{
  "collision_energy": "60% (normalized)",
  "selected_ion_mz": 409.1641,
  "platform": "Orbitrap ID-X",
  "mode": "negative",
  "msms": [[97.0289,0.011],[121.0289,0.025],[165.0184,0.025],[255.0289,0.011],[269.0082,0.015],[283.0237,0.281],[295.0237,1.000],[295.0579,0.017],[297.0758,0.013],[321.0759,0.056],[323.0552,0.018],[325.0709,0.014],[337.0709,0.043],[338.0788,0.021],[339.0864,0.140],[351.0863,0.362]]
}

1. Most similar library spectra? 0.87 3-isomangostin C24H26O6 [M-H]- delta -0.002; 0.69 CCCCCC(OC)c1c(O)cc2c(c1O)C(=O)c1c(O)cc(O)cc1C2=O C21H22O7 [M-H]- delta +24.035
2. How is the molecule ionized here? [M-H]-
3. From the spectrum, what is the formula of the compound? C24H26O6
4. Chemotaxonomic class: Benzopyrans
5. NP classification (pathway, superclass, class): Shikimates and Phenylpropanoids; Xanthones; Plant xanthones
6. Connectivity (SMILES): COc1c(O)cc2oc3cc(O)c4c(c3c(=O)c2c1CC=C(C)C)OC(C)(C)CC4
7. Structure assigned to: 1-Isomangostin
8. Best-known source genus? Garcinia
